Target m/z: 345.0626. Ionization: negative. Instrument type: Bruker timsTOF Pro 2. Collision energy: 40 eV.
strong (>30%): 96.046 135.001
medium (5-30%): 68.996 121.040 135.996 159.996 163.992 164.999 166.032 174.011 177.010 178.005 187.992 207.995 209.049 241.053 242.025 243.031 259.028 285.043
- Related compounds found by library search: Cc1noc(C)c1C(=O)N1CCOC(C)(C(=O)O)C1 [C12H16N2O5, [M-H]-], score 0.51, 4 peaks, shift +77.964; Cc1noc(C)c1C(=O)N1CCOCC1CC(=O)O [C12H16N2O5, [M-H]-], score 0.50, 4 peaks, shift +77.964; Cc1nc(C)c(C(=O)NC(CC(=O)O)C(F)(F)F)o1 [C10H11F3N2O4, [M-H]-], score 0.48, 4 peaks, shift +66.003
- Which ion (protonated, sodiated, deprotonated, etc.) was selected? [M-H]-
- What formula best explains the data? C15H14ClF3N2O2
- Which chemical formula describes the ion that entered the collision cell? C15H13ClF3N2O2-
- Which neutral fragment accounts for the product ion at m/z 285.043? F3H3
- SMILES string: Cc1nc(C)c(C(=O)NC(CC(F)(F)F)c2ccc(Cl)cc2)o1
